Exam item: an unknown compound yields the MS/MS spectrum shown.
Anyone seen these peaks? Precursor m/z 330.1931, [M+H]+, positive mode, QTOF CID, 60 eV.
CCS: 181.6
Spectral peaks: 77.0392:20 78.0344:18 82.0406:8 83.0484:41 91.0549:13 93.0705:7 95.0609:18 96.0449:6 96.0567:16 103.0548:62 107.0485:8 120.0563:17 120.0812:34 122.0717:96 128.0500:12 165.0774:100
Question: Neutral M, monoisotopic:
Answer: 329.1852
Question: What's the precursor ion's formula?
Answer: C17H24N5O2+
Question: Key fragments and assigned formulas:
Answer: 165.0774 C7H9N4O+; 122.0717 C6H8N3+; 120.0812 C8H10N+; 103.0548 C8H7+; 83.0484 C5H7O+
Question: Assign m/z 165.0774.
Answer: C7H9N4O+
Question: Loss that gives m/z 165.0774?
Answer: C10H15NO
Question: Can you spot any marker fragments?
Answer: 91.0549 = benzyl/tropylium, 77.0392 = phenyl
Question: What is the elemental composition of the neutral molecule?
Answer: C17H23N5O2
Question: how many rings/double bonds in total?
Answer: 9
Question: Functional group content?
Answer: urea, benzene ring
Question: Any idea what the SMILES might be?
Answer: CCOC(CNC(=O)NC1CCc2ncnn2C1)c1ccccc1
Question: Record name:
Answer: 1-(2-ethoxy-2-phenylethyl)-3-{5H,6H,7H,8H-[1,2,4]triazolo[1,5-a]pyridin-6-yl}urea
